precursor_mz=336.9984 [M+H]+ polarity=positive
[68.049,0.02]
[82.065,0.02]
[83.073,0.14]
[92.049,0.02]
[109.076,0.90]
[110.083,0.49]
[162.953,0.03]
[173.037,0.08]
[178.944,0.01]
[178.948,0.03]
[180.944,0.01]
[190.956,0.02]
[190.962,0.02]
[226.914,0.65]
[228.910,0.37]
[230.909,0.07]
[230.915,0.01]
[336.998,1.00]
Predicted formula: C12H11Cl2FN2O2S
Annotated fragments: 226.914 C6H2Cl2FO2S+; 173.037 C6H9N2O2S+; 110.083 C6H10N2+; 109.076 C6H9N2+; 83.073 C5H9N+
IHD? 7
Substructures: nitrile, sulfonamide, benzene ring, piperidine, aryl fluoride, aryl chloride
Structure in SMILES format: N#CC1CCN(S(=O)(=O)c2ccc(Cl)c(F)c2Cl)CC1
MS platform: Bruker timsTOF Pro 2
CE: 20 eV
Collision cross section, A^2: 166.2
